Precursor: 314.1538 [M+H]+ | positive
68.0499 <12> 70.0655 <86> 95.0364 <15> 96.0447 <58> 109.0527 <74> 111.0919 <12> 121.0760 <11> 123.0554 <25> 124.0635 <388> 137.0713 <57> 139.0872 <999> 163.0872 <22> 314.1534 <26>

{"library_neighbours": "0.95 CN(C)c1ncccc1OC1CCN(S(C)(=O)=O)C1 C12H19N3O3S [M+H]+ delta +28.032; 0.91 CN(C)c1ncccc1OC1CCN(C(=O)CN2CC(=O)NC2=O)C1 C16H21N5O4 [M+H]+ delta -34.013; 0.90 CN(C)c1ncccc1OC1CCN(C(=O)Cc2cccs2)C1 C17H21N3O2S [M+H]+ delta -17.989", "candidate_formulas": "C14H21ClFN5 (-1.4 ppm), C14H23N3O3S (+1.6 ppm), C11H24FN3O4S (-2.0 ppm), C10H25ClN5O2P (+9.8 ppm); 34 CHNOPSFCl formulas within 10 ppm", "formula": "C14H23N3O3S", "diagnostic_ions": "70.0655 = pyrrolinium (proline/pyrrolidine immonium)", "smiles": "CCCS(=O)(=O)N1CCC(Oc2cccnc2N(C)C)C1", "name": "N,N-dimethyl-3-{[1-(propane-1-sulfonyl)pyrrolidin-3-yl]oxy}pyridin-2-amine", "instrument": "Bruker timsTOF Pro 2", "collision_energy": "40 eV", "ccs": "165.3"}
